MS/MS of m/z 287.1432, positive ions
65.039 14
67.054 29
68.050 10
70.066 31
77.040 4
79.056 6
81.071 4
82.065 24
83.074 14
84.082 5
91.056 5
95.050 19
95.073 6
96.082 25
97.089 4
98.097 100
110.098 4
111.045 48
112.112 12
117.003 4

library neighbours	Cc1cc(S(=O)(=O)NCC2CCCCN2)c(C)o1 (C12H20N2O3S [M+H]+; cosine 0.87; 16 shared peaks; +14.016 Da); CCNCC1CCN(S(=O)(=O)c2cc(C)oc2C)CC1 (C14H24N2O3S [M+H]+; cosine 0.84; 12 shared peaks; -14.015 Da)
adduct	[M+H]+
formula	C13H22N2O3S
fragments	98.097 C6H12N+, 70.066 C4H8N+, 67.054 C5H7+
rdbe	4
smiles	c1(C)cc(S(=O)(=O)N2CCCC(C)C2CN)c(C)o1
instrument	Bruker timsTOF Pro 2
collision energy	60 eV
ccs	167.0
